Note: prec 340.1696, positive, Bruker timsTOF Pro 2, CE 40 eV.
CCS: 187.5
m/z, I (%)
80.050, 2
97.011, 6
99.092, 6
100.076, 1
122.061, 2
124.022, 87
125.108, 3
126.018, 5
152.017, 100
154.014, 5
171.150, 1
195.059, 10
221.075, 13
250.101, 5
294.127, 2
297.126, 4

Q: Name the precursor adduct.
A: [M+H]+
Q: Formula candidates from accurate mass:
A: C16H25N3O3S (+1.9 ppm), C17H18FN7 (+4.6 ppm), C10H26N7O2PS (+5.0 ppm), C13H23F2N3O5 (+5.1 ppm), C12H27ClN5O2P (+9.5 ppm); 42 CHNOPSFCl formulas within 10 ppm
Q: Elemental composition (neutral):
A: C16H25N3O3S
Q: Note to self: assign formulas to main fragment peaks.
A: 297.126 C14H21N2O3S+; 250.101 C12H16N3OS+; 221.075 C11H13N2OS+; 195.059 C9H11N2OS+; 152.017 C7H6NOS+; 124.022 C6H6NS+; 99.092 C5H11N2+
Q: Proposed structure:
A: C(C(O)COCC)N1CCN(C(=O)c2cnc(C3CC3)s2)CC1
